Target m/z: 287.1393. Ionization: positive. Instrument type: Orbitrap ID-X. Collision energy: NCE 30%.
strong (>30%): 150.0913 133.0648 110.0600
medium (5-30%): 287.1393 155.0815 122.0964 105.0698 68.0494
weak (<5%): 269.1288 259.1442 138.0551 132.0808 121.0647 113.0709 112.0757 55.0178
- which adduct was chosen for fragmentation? [M+H-H2O]+
- Which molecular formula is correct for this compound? C16H20N2O4
- Which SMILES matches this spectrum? Cc1noc(C)c1CC(=O)NCC1(O)CCCc2occc21
